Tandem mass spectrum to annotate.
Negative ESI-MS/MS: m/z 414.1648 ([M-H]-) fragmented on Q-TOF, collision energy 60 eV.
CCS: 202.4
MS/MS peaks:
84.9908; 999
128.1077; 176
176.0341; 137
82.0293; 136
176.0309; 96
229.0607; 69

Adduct [M-H]- -> M = 414.1648 + 1.0073 = 415.1721 Da
Formula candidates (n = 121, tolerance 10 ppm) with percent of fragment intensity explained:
C19H24F3N3O4 +0.4 ppm, 100%
C20H28F2NO4P -0.8 ppm, 100%
C16H25F4N3O5 -2.3 ppm, 100%
Coverage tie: C19H24F3N3O4 and C16H25F4N3O5. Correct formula C19H24F3N3O4, mass error +0.4 ppm, RDBE 8.
Interpretation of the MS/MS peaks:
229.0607 C12H9N2O3-, loss of C7H14F3NO
176.0341 C7H5F3NO-, loss of C12H18N2O3
176.0309 C10H4F2N-, loss of C9H19FN2O4
128.1077 C7H14NO-, loss of C12H9F3N2O3
84.9908 CF3O-, loss of C18H23N3O3
82.0293 C4H4NO-, loss of C15H19F3N2O3
Substructures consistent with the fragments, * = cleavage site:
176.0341 *N(*)c1cccc(OC(F)(F)F)c1
128.1077 *N1CC(C)OC(CC)C1
84.9908 *OC(F)(F)F
82.0293 *C1CCN(*)C1=O
In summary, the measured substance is O(c1cccc(N2CCC(NC(=O)N3CC(C)OC(CC)C3)C2=O)c1)C(F)(F)F, of composition C19H24F3N3O4.
The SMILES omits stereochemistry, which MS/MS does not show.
